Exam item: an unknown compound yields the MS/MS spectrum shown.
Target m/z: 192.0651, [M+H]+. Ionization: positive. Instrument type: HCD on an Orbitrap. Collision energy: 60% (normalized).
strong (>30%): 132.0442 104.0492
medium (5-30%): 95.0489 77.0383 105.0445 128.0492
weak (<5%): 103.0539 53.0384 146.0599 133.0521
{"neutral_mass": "191.0582", "neutral_losses": "C2H4O2 (acetic acid) to 132.0442", "formula": "C10H9NO3", "groups": "carboxylic acid, lactam, benzene ring", "smiles": "O=C(O)CC1NC(=O)c2ccccc21"}
